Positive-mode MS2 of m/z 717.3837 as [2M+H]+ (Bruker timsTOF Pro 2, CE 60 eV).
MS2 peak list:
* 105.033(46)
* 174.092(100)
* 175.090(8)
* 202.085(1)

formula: C20H26N2O4
smiles: O=C(C1CCCN1C(=O)c1ccccc1)N1CCOC2(CCOCC2)C1
